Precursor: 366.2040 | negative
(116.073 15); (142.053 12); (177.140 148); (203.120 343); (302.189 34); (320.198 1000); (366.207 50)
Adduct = [M+HCOO]-
Candidate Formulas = C10H27N9OS (-0.4 ppm), C17H27N3O3 (+1.7 ppm), C17H27F4N (-6.7 ppm), C12H25F2N7O (-9.6 ppm); 15 CHNOPSFCl formulas within 10 ppm
Formula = C17H27N3O3
Neutral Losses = CH2O2 (formic acid from the adduct) to 320.198
Smiles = CCC(C)c1nc(C)c(CC(=O)N2CC(O)CC2CO)c(C)n1
Instrument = Bruker timsTOF Pro 2
Collision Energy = 20 eV
Ccs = 197.7
